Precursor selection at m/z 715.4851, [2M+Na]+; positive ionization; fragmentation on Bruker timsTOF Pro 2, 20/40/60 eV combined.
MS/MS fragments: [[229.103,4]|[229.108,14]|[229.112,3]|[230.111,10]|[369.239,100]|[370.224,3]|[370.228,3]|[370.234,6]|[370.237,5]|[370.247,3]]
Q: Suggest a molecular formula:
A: C18H30N6O
Q: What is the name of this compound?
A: 4-(cyclopropylmethyl)-N-(2-{5H,6H,7H,8H,9H-[1,2,4]triazolo[4,3-a]azepin-3-yl}ethyl)piperazine-1-carboxamide
Q: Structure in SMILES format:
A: O=C(NCCc1nnc2n1CCCCC2)N1CCN(CC2CC2)CC1
